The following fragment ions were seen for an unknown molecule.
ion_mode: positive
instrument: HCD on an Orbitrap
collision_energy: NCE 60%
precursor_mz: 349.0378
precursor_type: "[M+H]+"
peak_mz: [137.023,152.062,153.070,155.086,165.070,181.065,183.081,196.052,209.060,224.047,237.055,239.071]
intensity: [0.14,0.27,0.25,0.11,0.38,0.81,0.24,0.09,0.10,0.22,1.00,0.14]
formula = C16H12O7S
smiles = COc1ccc(-c2coc3cc(O)ccc3c2=O)cc1S(=O)(=O)O
